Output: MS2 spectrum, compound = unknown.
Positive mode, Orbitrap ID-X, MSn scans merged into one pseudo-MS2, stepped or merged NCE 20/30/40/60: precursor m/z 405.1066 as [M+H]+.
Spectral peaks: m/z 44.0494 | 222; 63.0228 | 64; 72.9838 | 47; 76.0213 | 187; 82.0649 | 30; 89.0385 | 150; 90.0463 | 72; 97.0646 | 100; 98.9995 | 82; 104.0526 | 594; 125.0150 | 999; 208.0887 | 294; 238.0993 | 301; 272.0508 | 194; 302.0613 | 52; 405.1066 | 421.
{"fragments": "272.0508 C12H15ClNO2S+, 125.0150 C7H6Cl+, 104.0526 C4H10NS+, 97.0646 C6H9O+, 90.0463 C7H6+, 89.0385 C7H5+, 76.0213 C2H6NS+, 44.0494 C2H6N+", "formula": "C17H25ClN2O3S2", "smiles": "O=S(=O)(Cc1ccccc1Cl)NCC1(N2CCSCC2)CCOCC1"}
